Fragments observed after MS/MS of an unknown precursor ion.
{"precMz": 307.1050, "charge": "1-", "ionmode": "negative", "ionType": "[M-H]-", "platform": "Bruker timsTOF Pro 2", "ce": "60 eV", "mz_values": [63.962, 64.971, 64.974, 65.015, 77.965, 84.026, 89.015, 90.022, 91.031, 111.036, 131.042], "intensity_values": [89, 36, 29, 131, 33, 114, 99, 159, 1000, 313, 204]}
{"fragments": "131.042 C5H5F2N2-, 111.036 C5H4FN2-, 91.031 C5H3N2-, 90.022 C5H2N2-, 89.015 C5HN2-, 77.965 NO2S-, 64.971 HO2S-, 63.962 O2S-", "formula": "C11H18F2N4O2S", "groups": "secondary amine, sulfonamide, pyrrolidine, pyrazole", "smiles": "O=S(=O)(NCCC1CCNC1)c1cnn(CC(F)F)c1"}
